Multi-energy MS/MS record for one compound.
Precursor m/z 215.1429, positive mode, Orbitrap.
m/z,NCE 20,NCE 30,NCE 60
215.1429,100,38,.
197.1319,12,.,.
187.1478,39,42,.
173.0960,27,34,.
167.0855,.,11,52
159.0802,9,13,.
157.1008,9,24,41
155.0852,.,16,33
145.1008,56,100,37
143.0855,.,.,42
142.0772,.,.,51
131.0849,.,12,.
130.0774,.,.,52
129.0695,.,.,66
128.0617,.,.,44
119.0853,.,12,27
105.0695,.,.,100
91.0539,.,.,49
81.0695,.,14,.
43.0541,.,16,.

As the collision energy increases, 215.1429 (C15H19O+) gives way to 105.0695 (C8H9+) as the dominant ion.
Precursor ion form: [M+H-2H2O]+. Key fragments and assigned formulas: 197.1319 C15H17+, 187.1478 C14H19+, 173.0960 C12H13O+, 167.0855 C13H11+, 159.0802 C11H11O+, 157.1008 C12H13+, 155.0852 C12H11+, 145.1008 C11H13+. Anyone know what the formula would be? C15H22O3. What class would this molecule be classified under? Lipids and lipid-like molecules > Prenol lipids. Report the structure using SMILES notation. C1=C(C)C2CCC(C)(O)C2(O)CC(=C(C)C)C1=O. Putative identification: Procurcumadiol. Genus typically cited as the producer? Curcuma.
